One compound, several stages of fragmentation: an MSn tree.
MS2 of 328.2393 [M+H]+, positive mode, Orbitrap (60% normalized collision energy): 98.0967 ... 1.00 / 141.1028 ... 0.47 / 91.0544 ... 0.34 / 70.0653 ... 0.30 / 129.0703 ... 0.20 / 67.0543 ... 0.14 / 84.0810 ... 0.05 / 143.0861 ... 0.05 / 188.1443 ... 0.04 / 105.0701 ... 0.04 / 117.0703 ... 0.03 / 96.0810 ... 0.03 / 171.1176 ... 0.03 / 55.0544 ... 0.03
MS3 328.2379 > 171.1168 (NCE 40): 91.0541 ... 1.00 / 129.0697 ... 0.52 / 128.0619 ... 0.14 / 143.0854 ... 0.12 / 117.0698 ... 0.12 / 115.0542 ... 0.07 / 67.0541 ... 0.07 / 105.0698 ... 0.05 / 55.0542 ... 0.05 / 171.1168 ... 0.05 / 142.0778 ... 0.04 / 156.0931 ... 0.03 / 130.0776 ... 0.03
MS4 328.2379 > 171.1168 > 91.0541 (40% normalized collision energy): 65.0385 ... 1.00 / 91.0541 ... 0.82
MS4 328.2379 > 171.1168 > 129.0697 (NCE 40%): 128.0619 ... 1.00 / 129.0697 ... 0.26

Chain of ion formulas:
C20H30N3O+ -(C7H15N3O)-> C13H15+ -(C6H8)-> C7H7+
C20H30N3O+ -(C7H15N3O)-> C13H15+ -(C3H6)-> C10H9+
formula	C20H29N3O
smiles	CN1CCCC(NC(=O)N2C3CCC2CC(c2ccccc2)C3)C1
name	(1R,3R,5S)-N-(1-methylpiperidin-3-yl)-3-phenyl-8-azabicyclo[3.2.1]octane-8-carboxamide
